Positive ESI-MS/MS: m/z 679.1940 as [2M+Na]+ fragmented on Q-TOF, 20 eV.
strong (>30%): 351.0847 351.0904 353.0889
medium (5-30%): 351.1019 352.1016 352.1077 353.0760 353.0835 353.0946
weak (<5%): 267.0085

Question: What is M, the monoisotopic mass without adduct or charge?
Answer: 328.1012
Question: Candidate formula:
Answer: C15H21ClN2O2S
